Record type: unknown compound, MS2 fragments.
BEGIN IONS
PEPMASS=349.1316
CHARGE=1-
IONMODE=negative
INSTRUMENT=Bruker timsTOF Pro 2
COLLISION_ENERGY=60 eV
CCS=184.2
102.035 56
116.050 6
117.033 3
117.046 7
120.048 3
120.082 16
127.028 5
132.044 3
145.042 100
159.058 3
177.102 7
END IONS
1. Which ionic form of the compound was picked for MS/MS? [M-H]-
2. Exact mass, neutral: 350.1379
3. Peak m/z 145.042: C8H5N2O-
4. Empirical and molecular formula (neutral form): C19H18N4O3
5. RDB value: 13
6. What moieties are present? amide, benzene ring
7. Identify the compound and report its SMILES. CCc1ccccc1NC(=O)CNC(=O)c1n[nH]c(=O)c2ccccc12
